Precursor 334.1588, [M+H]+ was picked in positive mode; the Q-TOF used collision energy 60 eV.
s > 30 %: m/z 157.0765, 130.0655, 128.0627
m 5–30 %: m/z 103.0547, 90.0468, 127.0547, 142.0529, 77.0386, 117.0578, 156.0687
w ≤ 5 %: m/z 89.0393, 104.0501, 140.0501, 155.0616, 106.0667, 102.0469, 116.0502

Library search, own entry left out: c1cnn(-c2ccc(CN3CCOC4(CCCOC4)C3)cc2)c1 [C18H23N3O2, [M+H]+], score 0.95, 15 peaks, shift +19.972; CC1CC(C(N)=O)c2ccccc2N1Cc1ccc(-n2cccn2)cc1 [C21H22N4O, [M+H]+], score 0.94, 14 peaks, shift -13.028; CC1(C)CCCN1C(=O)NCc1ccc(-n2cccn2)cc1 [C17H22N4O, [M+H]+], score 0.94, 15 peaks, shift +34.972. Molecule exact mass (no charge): 333.1511. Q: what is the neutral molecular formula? C17H23N3O2S. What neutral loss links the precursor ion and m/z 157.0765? C7H15NO2S. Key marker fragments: 77.0386 = phenyl. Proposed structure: CC(C(=O)NC(C)(C)C)S(=O)Cc1ccc(-n2cccn2)cc1. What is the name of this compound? N-tert-butyl-2-{[4-(1H-pyrazol-1-yl)phenyl]methanesulfinyl}propanamide.
